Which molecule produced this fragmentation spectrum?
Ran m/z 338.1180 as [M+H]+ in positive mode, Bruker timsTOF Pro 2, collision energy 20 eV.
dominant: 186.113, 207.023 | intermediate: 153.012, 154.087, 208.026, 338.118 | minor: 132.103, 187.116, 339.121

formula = C15H19N3O4S
smiles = COCC1COCCN1C(=O)CCn1cnc2sccc2c1=O
